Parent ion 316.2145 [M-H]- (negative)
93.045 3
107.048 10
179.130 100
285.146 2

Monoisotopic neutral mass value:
317.2216
Anyone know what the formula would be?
C17H27N5O
double_bond_equivalents:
7
Structure, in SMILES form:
n1cc[nH]c1C1CN(C(=O)NCCC2=CCCC2)CCN1CC
Which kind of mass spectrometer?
Bruker timsTOF Pro 2
Energy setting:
20/40/60 eV combined
CCS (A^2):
189.5
